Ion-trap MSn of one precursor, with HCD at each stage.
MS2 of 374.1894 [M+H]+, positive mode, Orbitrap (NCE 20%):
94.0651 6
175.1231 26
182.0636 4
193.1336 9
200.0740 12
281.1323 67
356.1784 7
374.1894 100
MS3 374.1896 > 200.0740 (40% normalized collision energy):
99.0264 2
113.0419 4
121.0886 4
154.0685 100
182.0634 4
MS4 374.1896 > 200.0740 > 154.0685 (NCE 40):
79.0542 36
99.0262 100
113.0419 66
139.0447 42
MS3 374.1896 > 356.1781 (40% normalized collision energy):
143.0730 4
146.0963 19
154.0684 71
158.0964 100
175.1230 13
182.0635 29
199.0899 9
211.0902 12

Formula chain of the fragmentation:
C20H28N3O2S+ -(H2O)-> C20H26N3OS+
- Neutral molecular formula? C20H27N3O2S
- Structure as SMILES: Cc1sc(CC(=O)N2CCC(O)(Cc3ccncc3)CC2)nc1C(C)C
